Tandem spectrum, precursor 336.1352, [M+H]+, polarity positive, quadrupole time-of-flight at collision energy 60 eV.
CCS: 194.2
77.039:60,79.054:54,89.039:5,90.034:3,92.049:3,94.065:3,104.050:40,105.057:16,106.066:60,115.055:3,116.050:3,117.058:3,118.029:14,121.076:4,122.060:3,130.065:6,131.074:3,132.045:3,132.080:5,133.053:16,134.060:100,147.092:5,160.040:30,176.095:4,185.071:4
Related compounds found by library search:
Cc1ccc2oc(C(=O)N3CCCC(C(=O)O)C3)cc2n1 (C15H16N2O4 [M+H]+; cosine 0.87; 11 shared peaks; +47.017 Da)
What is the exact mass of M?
335.1270
Determine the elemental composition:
C19H17N3O3
Marker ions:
77.039 = phenyl
2D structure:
Cc1ccc2oc(C(=O)Nc3ccc4c(c3)CCCC(=O)N4)cc2n1
